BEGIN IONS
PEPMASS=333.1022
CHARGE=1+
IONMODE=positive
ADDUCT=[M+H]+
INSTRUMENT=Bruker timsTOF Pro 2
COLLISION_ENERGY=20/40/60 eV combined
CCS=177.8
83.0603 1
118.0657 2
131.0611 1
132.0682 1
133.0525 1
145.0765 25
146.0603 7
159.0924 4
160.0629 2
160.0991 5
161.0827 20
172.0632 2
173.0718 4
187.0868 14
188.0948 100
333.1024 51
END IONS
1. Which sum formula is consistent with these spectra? C15H16N4O3S
2. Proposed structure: c1c(CC)[nH]c2ccc(NS(=O)(=O)c3cn(C)cn3)cc2c1=O
3. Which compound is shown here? N-(2-ethyl-4-oxo-1,4-dihydroquinolin-6-yl)-1-methyl-1H-imidazole-4-sulfonamide
